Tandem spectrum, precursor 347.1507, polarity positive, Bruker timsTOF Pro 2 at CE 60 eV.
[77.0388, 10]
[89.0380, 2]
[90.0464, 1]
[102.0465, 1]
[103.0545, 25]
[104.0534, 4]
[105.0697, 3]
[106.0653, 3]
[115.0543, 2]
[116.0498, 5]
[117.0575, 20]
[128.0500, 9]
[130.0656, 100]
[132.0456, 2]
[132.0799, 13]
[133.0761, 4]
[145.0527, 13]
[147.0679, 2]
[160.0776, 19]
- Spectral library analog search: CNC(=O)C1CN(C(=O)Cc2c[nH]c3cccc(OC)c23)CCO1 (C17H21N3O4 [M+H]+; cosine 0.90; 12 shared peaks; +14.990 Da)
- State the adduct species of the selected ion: [M+H]+
- Monoisotopic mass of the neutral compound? 346.1430
- Top-ranked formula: C20H18N4O2
- formula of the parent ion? C20H19N4O2+
- Major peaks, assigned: 160.0776 C10H10NO+, 132.0799 C9H10N+, 130.0656 C9H8N+, 128.0500 C9H6N+, 117.0575 C8H7N+, 116.0498 C8H6N+, 77.0388 C6H5+
- Informative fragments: 130.0656 = indolylmethyl (quinolinium), 77.0388 = phenyl
- What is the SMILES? COc1cccc2[nH]cc(CC(=O)Nc3cccc(-c4cn[nH]c4)c3)c12
